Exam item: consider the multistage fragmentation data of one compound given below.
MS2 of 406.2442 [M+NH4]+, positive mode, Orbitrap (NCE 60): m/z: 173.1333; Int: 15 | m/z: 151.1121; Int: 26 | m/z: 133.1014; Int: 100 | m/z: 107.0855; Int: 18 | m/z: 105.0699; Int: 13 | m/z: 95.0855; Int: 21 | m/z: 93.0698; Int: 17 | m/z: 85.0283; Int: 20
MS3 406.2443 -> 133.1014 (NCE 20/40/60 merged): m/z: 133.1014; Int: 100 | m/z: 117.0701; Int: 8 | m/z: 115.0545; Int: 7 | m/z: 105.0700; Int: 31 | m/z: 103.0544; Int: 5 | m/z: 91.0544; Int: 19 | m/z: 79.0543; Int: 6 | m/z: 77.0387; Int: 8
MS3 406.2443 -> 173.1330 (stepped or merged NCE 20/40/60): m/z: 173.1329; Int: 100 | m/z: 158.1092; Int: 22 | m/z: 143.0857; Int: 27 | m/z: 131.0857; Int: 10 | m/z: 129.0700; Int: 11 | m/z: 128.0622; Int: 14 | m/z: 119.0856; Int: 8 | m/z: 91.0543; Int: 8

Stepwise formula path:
C19H36NO8+ -(C9H23NO8)-> C10H13+
C19H36NO8+ -(C6H19NO8)-> C13H17+
- Formula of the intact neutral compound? C19H32O8
- Translate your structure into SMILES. CC(=O)CCC1=C(C)C(OC2OC(CO)C(O)C(O)C2O)C(O)CC1(C)C
